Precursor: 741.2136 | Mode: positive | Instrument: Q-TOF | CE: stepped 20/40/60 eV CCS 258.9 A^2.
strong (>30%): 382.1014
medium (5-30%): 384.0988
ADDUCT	[2M+Na]+
FORMULA	C15H19F2N3O3S
